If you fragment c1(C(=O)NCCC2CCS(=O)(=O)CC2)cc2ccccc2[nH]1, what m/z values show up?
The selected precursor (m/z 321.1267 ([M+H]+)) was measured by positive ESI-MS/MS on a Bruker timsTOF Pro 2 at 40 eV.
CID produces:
116.050: 73 C8H6N+; 118.066: 36 C8H8N+; 144.043: 100 C9H6NO+
CCS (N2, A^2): 170.9
